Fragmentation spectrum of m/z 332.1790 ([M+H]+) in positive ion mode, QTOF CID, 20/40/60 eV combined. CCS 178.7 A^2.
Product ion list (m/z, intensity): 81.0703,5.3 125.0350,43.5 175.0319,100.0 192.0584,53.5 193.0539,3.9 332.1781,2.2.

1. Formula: C15H23F2N3O3
2. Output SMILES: O=C(NC(C)(CO)C1CCCCC1)c1cc(OC(F)F)n(C)n1
